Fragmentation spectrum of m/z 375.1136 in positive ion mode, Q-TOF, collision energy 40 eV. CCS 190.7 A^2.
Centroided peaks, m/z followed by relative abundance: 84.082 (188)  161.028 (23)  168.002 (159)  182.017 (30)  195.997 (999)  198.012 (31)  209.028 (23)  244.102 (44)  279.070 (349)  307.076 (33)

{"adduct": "[M+H]+", "neutral_mass": "374.1058", "precursor_ion": "C17H17ClFN6O+", "fragments": "307.076 C14H13ClFN4O+; 84.082 C5H10N+", "formula": "C17H16ClFN6O", "rdbe": "12", "groups": "amide, benzene ring, pyrrolidine, imidazole, aryl fluoride, aryl chloride", "smiles": "O=C(c1cn(-c2cccc(Cl)c2F)nn1)N1CCCC1Cn1ccnc1", "name": "1-(3-chloro-2-fluorophenyl)-4-{2-[(1H-imidazol-1-yl)methyl]pyrrolidine-1-carbonyl}-1H-1,2,3-triazole"}
